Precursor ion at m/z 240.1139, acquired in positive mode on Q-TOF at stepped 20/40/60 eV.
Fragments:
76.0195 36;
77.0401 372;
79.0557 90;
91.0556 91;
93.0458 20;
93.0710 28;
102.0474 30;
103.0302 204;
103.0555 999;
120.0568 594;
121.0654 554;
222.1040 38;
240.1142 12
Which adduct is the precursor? [M+H]+
Anyone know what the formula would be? C14H13N3O
2D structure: N#Cc1ccc(NC(CO)c2ccccc2)nc1
